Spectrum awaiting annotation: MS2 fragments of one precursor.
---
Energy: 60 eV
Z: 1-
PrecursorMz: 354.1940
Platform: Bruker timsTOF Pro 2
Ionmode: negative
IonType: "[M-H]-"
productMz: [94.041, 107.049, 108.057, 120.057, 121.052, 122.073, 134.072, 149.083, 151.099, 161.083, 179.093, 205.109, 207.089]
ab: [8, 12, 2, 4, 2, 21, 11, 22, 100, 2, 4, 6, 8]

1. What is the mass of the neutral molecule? 355.2008
2. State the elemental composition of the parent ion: C19H24N5O2-
3. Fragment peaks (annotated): 207.089 C9H11N4O2-; 205.109 C10H13N4O-; 151.099 C7H11N4-; 149.083 C7H9N4-; 134.072 C7H8N3-; 122.073 C6H8N3-; 107.049 C7H7O-; 94.041 C4H4N3-
4. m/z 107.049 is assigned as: C7H7O-
5. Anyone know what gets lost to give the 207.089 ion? C10H13N
6. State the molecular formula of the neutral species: C19H25N5O2
7. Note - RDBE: 10
8. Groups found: amide; tertiary amine; benzene ring; piperidine; morpholine
9. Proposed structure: O=C(C1CN(Cc2ccccc2)CCO1)N1CCC(c2nnc[nH]2)CC1
